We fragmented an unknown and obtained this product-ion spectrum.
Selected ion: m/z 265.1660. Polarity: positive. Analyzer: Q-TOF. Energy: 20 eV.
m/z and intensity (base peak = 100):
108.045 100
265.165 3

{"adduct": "[M+H]+", "formula": "C13H20N4O2", "smiles": "CN(C)C(=O)N1CCN(C(=O)c2cccn2C)CC1"}
